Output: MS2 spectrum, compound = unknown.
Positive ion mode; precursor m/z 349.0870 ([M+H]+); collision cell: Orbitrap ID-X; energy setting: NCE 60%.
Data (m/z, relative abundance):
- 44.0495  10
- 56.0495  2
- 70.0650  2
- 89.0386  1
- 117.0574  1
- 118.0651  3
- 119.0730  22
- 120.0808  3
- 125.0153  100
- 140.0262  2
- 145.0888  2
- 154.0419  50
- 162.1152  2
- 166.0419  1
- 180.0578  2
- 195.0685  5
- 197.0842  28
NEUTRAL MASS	348.0796
FORMULA	C18H18Cl2N2O
RDBE	10
GROUPS	amide; aniline nitrogen; benzene ring; piperazine; aryl chloride
SMILES	C1CN(C(=O)Cc2ccc(Cl)cc2)CCN1c1ccc(Cl)cc1
